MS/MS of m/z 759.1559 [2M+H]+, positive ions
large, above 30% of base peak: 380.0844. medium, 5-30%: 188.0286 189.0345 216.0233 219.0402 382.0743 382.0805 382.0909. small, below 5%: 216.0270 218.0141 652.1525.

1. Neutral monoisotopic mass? 379.0757
2. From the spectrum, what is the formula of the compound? C17H18ClN3O3S
3. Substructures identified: amide, sulfonamide, benzene ring, pyridine, pyrrolidine, aryl chloride
4. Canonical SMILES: CS(=O)(=O)NC1CCN(C(=O)c2cncc(-c3ccc(Cl)cc3)c2)C1
5. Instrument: Bruker timsTOF Pro 2
6. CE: stepped 20/40/60 eV
7. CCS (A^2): 262.7
